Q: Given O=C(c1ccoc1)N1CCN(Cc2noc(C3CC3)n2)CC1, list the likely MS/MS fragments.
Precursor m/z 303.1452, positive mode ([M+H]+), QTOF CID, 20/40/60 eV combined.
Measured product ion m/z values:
95.0129 | 100 / 98.0839 | 2 / 138.0551 | 17 / 164.0708 | 9 / 193.0976 | 77 / 303.1456 | 5
CCS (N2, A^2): 175.8
